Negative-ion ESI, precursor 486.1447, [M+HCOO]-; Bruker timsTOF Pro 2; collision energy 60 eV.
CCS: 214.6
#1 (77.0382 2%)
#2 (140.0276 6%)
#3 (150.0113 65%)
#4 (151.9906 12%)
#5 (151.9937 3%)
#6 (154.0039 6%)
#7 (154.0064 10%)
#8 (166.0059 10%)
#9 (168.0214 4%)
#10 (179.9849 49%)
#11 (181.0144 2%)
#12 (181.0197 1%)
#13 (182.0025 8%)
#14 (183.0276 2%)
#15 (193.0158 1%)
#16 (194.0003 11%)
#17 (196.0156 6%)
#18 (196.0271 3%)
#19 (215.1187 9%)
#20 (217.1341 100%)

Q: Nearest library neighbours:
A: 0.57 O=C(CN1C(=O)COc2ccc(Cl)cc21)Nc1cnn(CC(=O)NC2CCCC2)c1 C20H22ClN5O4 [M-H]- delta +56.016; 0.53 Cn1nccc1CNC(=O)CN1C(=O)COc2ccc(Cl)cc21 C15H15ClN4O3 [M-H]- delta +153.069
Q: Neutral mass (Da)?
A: 441.1455
Q: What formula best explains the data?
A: C23H24ClN3O4
Q: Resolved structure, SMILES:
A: c12ccc(Cl)cc1N(CC(=O)N1CCC(C(=O)NCc3ccccc3)CC1)C(=O)CO2
